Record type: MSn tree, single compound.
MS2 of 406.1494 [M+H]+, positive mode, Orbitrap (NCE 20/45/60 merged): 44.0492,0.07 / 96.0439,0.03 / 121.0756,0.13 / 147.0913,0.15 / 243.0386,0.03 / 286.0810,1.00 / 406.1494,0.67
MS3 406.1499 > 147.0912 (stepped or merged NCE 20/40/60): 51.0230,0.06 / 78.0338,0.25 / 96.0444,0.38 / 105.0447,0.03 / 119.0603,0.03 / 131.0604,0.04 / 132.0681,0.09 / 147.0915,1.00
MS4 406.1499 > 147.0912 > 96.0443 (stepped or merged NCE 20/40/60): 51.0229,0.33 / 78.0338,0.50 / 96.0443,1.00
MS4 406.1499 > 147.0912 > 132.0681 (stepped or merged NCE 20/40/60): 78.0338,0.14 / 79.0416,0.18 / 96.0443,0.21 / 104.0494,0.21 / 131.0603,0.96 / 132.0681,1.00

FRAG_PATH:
C22H21FN5S+ -(C13H10FN3S)-> C9H11N2+ -(CH3)-> C8H8N2+
{"formula": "C22H20FN5S", "smiles": "Cc1sc2ncnc(N3CCN(c4ccccn4)CC3)c2c1-c1ccc(F)cc1"}
